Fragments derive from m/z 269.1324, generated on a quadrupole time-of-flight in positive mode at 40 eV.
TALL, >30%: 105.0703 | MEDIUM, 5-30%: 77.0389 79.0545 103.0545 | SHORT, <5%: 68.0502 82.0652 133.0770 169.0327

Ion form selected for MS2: [M+H]+
Molecular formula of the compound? C13H20N2O2S
Propose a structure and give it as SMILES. Cc1ccc(S(=O)(=O)N2CCC(N)CC2)c(C)c1
